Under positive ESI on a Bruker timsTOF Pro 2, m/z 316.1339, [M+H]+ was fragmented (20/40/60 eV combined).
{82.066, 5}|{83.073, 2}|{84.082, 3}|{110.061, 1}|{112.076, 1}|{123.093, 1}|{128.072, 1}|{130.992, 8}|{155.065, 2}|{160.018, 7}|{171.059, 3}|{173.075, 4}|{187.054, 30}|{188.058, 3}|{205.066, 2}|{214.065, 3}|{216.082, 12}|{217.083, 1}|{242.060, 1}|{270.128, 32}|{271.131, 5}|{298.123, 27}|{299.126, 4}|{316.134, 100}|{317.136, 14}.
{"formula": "C13H21N3O4S", "neutral_losses": "H2O (water) to 298.123; CH2O2 (formic acid (or H2O + CO)) to 270.128", "smiles": "C(C)(C)Cn1cnc(S(=O)(=O)N2CCC(C(=O)O)CC2)c1"}
